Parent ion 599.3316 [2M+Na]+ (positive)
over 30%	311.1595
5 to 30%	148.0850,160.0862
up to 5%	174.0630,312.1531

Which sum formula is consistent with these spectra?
C14H20N6O
Assigned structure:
CC1CC1c1cc(NC(=O)Nc2ccn(C(C)C)n2)[nH]n1
Instrument:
Bruker timsTOF Pro 2
Which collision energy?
20/40/60 eV combined
CCS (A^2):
266.7
